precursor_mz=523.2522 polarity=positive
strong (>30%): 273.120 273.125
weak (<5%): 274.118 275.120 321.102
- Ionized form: [2M+Na]+
- Uncharged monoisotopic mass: 250.1317
- What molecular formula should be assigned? C13H18N2O3
- MS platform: Bruker timsTOF Pro 2
- Which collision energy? 40 eV
- Collision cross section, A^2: 217.8
